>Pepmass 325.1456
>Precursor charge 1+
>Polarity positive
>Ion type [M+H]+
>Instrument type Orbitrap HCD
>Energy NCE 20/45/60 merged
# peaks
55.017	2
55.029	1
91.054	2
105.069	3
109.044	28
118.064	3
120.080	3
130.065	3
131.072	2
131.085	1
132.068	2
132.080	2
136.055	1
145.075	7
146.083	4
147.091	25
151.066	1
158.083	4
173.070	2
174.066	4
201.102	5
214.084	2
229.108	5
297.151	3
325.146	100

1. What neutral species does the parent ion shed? CO (carbon monoxide) to 297.151
2. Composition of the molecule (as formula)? C18H17FN4O
3. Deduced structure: Cc1cccc(Nc2nc(=O)c(Cc3ccc(F)cc3)n[nH]2)c1C
